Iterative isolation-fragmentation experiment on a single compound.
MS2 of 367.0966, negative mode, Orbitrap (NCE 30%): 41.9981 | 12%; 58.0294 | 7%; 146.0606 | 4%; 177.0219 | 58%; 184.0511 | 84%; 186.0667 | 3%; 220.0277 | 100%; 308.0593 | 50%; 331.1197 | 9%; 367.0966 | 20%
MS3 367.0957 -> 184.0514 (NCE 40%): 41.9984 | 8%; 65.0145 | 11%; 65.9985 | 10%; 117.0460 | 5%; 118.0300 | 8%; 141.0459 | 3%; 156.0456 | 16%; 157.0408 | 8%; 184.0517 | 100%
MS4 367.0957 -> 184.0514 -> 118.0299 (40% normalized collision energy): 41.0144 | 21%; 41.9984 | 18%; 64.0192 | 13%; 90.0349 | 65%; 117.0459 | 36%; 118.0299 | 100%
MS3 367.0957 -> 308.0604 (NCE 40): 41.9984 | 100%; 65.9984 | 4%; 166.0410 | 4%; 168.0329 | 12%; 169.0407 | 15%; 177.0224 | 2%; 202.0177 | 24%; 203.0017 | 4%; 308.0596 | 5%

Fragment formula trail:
C19H16ClN4O2- -(C9H10ClNO)-> C10H6N3O-
C19H16ClN4O2- -(C2H5NO)-> C17H11ClN3O-
Question: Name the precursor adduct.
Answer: [M-H]-
Question: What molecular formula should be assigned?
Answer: C19H17ClN4O2
Question: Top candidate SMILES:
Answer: NC(=O)CC(NC(=O)c1cn[nH]c1-c1ccccc1Cl)c1ccccc1
